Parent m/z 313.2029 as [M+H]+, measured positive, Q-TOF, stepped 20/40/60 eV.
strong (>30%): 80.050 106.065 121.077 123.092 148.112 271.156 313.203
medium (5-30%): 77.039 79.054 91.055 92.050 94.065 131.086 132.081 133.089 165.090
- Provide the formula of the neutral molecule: C18H24N4O
- Give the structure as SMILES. CC(C)Nc1cccc(CNC(=O)N(C)Cc2ccncc2)c1
- Identified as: 1-methyl-3-({3-[(propan-2-yl)amino]phenyl}methyl)-1-[(pyridin-4-yl)methyl]urea
